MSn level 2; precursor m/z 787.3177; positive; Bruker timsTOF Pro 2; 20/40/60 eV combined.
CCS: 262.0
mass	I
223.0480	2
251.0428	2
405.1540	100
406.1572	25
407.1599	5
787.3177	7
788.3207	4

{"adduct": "[2M+Na]+", "formula": "C20H22N4O4", "rdbe": "12", "groups": "amide; benzene ring; pyridine; pyrrolidine", "smiles": "O=C(NCC(=O)N1CCCC1C(=O)NC1CC1)c1cnc2ccccc2c1O"}
